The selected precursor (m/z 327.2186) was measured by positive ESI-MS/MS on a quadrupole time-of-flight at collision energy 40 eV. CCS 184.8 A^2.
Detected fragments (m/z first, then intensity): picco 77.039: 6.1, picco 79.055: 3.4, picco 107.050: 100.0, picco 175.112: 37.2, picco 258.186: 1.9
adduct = [M+H]+
formula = C19H26N4O
groups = tertiary amine, benzene ring, piperidine
smiles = c1cc(CN2CCC(n3cncn3)CC2)cc(OC2CCCC2)c1
